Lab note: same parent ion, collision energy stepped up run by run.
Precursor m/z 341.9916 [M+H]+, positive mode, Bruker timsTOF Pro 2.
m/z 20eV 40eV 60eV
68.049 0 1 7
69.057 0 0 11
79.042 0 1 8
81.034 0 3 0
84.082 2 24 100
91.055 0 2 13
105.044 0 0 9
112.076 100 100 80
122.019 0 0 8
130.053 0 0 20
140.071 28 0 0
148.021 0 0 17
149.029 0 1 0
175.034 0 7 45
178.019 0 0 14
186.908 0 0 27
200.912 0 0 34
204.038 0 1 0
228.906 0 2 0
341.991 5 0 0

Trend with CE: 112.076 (C6H10NO+) dominant early, 84.082 (C5H10N+) dominant late.
What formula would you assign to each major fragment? 200.912 C5H2BrN2S+, 175.034 C9H7N2S+, 112.076 C6H10NO+, 84.082 C5H10N+, 69.057 C4H7N+. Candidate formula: C12H12BrN3O2S. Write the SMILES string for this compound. CNC(=O)C1(c2nc(-c3cc(Br)cs3)no2)CCC1.
